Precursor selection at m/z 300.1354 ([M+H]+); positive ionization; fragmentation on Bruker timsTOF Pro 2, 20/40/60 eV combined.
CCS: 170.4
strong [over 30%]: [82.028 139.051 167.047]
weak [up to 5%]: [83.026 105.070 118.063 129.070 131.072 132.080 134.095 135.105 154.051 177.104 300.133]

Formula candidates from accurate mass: C14H22NO4P (-1.7 ppm), C16H17N3O3 (+3.8 ppm), C10H19F2N3O5 (-3.9 ppm), C8H21N5O5S (+6.0 ppm); 31 CHNOPSFCl formulas within 10 ppm
Molecular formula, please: C16H17N3O3
Neutral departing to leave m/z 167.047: C9H11N
Which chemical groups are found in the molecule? amide; benzene ring; pyrimidine
Report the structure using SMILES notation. N1(C(=O)Cn2ccc(=O)n(C)c2=O)c2ccccc2CC1C
What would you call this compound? 3-methyl-1-[2-(2-methyl-2,3-dihydro-1H-indol-1-yl)-2-oxoethyl]-1,2,3,4-tetrahydropyrimidine-2,4-dione
